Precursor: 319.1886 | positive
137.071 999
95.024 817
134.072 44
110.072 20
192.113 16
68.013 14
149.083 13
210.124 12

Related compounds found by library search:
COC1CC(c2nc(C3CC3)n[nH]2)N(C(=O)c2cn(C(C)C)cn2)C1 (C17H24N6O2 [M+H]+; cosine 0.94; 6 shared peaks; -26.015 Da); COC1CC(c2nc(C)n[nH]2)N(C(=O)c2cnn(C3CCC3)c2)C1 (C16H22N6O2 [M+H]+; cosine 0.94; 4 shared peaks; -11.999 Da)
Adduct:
[M+H]+
Neutral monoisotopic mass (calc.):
318.1804
Determine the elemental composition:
C15H22N6O2
Formula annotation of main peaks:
137.071 C7H9N2O+, 134.072 C7H8N3+, 95.024 C4H3N2O+
Predicted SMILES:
COC1CC(c2nc(C)n[nH]2)N(C(=O)c2cn(C(C)C)cn2)C1
Instrument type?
Bruker timsTOF Pro 2
Which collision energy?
40 eV
Collision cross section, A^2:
177.9
